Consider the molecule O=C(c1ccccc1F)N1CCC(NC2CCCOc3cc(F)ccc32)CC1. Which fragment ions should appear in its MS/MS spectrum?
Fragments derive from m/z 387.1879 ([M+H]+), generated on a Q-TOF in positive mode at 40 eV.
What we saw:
M/Z rel_int Ion
109.0454 24
123.0246 48 C7H4FO+
125.0402 9 C7H6FO+
137.0768 15
152.0517 3
165.0716 100 C10H10FO+
206.0985 37
223.1245 8 C12H16FN2O+
CCS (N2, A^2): 186.5
